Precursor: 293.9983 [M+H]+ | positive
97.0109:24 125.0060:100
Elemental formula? C9H6F3N3OS2
Enter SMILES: Cc1ccc(C(=O)Nc2nnc(C(F)(F)F)s2)s1
Which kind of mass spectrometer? Bruker timsTOF Pro 2
Which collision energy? 60 eV
CCS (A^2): 156.3
